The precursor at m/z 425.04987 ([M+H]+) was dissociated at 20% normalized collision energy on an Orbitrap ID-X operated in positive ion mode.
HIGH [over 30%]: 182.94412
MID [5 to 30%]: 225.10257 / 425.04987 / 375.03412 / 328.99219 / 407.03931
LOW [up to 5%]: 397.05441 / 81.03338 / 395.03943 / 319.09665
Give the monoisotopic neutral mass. 424.0423. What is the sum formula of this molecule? C21H17BrN2O3. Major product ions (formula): 328.99219 C15H10BrN2O2+; 225.10257 C14H13N2O+; 182.94412 C7H4BrO+. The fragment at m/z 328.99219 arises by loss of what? C6H8O. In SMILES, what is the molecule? O=C(Nc1ccc2c(c1)N(C(=O)c1ccco1)CCC2)c1ccccc1Br.
